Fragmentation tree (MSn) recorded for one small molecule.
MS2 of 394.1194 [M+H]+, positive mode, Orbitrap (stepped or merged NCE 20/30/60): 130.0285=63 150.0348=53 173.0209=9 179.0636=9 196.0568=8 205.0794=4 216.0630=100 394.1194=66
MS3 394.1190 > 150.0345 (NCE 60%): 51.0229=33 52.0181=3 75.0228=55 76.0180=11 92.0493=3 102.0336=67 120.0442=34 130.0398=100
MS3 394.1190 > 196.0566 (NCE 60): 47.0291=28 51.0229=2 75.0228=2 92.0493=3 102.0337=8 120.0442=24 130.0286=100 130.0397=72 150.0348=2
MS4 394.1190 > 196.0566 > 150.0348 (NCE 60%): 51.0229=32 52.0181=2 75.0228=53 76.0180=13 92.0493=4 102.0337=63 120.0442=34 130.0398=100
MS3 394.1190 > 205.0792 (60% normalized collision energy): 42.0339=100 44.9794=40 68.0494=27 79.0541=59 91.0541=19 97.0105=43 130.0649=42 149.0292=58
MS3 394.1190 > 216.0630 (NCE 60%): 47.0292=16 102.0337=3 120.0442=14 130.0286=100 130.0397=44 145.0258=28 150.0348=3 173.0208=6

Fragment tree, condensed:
C19H19F3N3OS+ -(C11H14F2N2S)-> C8H5FNO+
C19H19F3N3OS+ -(C9H11FN2S)-> C10H8F2NO+ -(C2H3F)-> C8H5FNO+
C19H19F3N3OS+ -(C8H6F3NO)-> C11H13N2S+
C19H19F3N3OS+ -(C9H10N2S)-> C10H9F3NO+
Formula: C19H18F3N3OS
Output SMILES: Cc1nn(CCNC(=O)c2ccccc2C(F)(F)F)c(C)c1-c1cccs1
